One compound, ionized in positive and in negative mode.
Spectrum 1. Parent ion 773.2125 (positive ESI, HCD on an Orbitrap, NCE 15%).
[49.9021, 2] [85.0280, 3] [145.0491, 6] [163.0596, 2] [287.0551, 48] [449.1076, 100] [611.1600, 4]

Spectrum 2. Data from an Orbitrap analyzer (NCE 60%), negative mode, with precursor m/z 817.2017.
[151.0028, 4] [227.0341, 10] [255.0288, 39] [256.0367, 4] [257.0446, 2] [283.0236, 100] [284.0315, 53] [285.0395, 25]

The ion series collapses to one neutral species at 772.2052 from 773.2125 as [M+H]+; 772.2035 from 817.2017 as [M+HCOO]-.
Q: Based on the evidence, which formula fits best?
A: C33H40O21
Q: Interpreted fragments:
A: from the [M+HCOO]- precursor, 285.0395 C15H9O6-, 284.0315 C15H8O6-, 283.0236 C15H7O6-, 255.0288 C14H7O5-, 151.0028 C7H3O4-
Q: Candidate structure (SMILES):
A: OC1C(O)C(CO)OC(Oc2cc(O)c3c(=O)c(OC4OC(CO)C(O)C(O)C4OC4OC(CO)C(O)C(O)C4O)c(-c4ccc(O)cc4)oc3c2)C1O
Q: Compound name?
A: Kaempferol 3-sophoroside-7-glucoside
Q: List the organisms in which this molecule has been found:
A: Equisetum ramosissimum, Crocus sativus, Brassica napus, Equisetum hyemale and others
